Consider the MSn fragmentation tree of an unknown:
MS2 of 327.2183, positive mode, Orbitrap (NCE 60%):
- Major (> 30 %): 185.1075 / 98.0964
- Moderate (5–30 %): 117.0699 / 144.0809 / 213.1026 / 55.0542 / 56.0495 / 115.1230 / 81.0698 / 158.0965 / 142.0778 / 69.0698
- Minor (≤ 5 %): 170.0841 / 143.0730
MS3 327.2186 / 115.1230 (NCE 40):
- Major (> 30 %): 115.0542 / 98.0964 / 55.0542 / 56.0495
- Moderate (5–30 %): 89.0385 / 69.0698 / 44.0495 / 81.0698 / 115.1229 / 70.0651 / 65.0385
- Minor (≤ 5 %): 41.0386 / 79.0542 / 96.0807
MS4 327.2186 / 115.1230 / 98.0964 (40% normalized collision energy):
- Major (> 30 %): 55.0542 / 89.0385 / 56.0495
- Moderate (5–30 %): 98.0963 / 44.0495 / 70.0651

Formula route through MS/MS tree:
C19H27N4O+, minus C13H12N2O gives C6H15N2+, minus H3N gives C6H12N+
Name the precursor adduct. [M+H]+. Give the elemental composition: C19H26N4O. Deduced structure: C1(C)CC(CN)CN1C(=O)Cc1ccc(-n2nc(C)cc2C)cc1.
